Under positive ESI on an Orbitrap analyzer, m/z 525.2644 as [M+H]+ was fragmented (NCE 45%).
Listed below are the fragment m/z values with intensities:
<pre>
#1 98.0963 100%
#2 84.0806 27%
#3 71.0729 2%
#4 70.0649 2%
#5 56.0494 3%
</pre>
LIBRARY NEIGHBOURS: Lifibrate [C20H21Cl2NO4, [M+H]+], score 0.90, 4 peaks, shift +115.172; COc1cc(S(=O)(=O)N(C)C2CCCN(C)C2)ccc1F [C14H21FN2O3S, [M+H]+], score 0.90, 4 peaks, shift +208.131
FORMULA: C27H36N6O3S
SMILES: Cc1cnc(Nc2ccc(OCCN3CCCC3)cc2)nc1Nc1cccc(S(=O)(=O)NC(C)(C)C)c1
NAME: Fedratinib
